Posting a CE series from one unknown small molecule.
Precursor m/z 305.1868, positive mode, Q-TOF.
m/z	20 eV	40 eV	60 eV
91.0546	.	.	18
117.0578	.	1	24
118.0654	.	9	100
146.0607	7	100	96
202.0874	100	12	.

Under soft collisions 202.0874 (C12H12NO2+) leads; under hard collisions 118.0654 (C8H8N+) leads.
Q: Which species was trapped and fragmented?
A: [M+H]+
Q: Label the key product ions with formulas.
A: 202.0874 C12H12NO2+, 146.0607 C9H8NO+, 118.0654 C8H8N+, 117.0578 C8H7N+, 91.0546 C7H7+
Q: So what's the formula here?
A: C17H24N2O3
Q: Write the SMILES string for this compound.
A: CCC(=O)N1CCc2cc(C(=O)NC(CC)COC)ccc21
